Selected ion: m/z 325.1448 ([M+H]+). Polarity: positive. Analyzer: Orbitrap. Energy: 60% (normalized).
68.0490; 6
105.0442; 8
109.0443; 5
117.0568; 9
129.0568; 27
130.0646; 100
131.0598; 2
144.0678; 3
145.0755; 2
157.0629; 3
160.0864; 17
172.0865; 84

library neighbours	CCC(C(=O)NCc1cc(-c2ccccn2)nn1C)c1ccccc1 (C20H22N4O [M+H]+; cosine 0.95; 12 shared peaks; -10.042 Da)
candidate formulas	C15H23F3O2S (+1.4 ppm), C18H17FN4O (-3.4 ppm), C20H20O4 (+4.2 ppm), C18H22F2OS (+4.9 ppm); 23 CHNOPSFCl formulas within 5 ppm
formula	C18H17FN4O
fragments	172.0865 C10H10N3+, 160.0864 C9H10N3+, 130.0646 C9H8N+, 109.0443 C7H6F+
groups	amide, benzene ring, pyridine, pyrazole, aryl fluoride
smiles	Cn1nc(-c2ccccn2)cc1CNC(=O)Cc1ccc(F)cc1
